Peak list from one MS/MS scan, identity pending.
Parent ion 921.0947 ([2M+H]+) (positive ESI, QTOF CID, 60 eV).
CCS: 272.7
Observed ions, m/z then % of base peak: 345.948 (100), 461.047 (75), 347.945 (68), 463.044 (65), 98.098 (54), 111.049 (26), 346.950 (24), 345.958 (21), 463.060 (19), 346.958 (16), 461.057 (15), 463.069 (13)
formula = C19H19Cl2FN2O4S
smiles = CC1CN(C(=O)c2cc(S(=O)(=O)Nc3ccccc3F)c(Cl)cc2Cl)CC(C)O1
